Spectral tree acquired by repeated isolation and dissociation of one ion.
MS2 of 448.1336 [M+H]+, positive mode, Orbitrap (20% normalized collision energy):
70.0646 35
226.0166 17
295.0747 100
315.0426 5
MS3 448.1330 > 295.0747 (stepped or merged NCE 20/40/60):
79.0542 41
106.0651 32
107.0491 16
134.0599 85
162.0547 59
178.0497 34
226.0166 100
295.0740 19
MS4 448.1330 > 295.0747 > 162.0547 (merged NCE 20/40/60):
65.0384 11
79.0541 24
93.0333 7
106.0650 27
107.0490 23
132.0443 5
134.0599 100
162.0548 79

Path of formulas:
C21H23FN3O5S+ -(C8H8FNO)-> C13H15N2O4S+ -(C4H7NO2S)-> C9H8NO2+
{"formula": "C21H22FN3O5S", "smiles": "Cc1ccc(NC(=O)C2CCCN2S(=O)(=O)c2cc3c(cc2C)NC(=O)CO3)cc1F"}
